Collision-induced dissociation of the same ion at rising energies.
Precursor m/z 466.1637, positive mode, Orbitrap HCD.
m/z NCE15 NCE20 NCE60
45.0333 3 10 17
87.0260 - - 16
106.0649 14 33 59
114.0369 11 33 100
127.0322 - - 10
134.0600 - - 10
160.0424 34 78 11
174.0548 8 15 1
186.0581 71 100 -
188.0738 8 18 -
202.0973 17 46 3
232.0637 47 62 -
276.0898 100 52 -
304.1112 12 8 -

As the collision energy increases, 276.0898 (C11H18NO5S+) gives way to 114.0369 (C5H8NS+) as the dominant ion.
adduct	[M+H]+
fragments	304.1112 C15H18N3O2S+; 276.0898 C11H18NO5S+; 232.0637 C9H14NO4S+; 202.0973 C11H12N3O+; 188.0738 C8H14NO2S+; 186.0581 C8H12NO2S+; 174.0548 C10H8NO2+; 160.0424 C6H10NO2S+
formula	C21H27N3O7S
class	Beta lactams
smiles	CCOC(=O)OC(C)OC(=O)C1N2C(=O)C(NC(=O)C(N)c3ccccc3)C2SC1(C)C
name	bacampicillin
